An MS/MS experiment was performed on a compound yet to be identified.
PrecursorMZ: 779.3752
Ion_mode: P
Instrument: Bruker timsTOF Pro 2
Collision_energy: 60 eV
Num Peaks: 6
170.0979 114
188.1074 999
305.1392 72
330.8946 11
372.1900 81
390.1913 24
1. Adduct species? [2M+H]+
2. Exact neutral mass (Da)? 389.1852
3. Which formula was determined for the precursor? C44H47N10O4+
4. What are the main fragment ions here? 305.1392 C18H17N4O+, 188.1074 C12H14NO+, 170.0979 C12H12N+
5. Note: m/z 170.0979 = C12H12N+
6. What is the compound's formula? C22H23N5O2
7. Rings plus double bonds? 14
8. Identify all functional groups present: amide, lactam, benzene ring
9. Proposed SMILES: c1ccccc1-c1ncn(CC(=O)NC(CN2CCCC2=O)c2ccccc2)n1
